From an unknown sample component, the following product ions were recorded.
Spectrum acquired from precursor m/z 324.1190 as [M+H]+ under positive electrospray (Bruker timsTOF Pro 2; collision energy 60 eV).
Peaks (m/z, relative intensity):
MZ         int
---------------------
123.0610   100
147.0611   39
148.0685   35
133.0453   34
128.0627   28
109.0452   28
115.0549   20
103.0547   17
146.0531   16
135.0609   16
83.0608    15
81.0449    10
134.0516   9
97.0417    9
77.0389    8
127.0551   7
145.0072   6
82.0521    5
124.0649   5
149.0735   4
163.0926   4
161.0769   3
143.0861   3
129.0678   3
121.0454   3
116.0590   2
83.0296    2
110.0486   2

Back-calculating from [M+H]+, 324.1190 - 1.0073 yields a neutral mass of 323.1117 Da.
Even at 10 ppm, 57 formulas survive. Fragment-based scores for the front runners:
C10H13F4N7O -0.1 ppm, 95%
C12H19F2N3O3S +0.6 ppm, 92%
C13H12F3N7 +3.4 ppm, 94%
C15H18FN3O2S +4.2 ppm, 100%
C10H16F3N7S -7.0 ppm, 95%
Fragment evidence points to C15H18FN3O2S; deviation +4.2 ppm, 8 rings plus double bonds.
Explained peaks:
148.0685 C10H9F+, loss of C5H10N3O2S
147.0611 C10H8F+, loss of C5H11N3O2S
146.0531 C10H7F+, loss of C5H12N3O2S
135.0609 C9H8F+, loss of C6H11N3O2S
133.0453 C9H6F+, loss of C6H13N3O2S
123.0610 C8H8F+, loss of C7H11N3O2S
109.0452 C7H6F+, loss of C8H13N3O2S; fluorobenzyl
103.0547 C8H7+, loss of C7H12FN3O2S
83.0608 C4H7N2+, loss of C11H12FNO2S
Portions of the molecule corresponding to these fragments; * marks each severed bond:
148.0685 *CCC(*)c1ccc(F)cc1C
147.0611 *CCC(*)c1ccc(F)cc1C
135.0609 *CC(*)c1ccc(F)cc1C
133.0453 *CC(*)c1ccc(F)cc1C
The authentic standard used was 5-{[2-(4-fluoro-2-methylphenyl)pyrrolidin-1-yl]sulfonyl}-1-methyl-1H-pyrazole, C15H18FN3O2S, SMILES Cc1cc(F)ccc1C1CCCN1S(=O)(=O)c1ccnn1C.
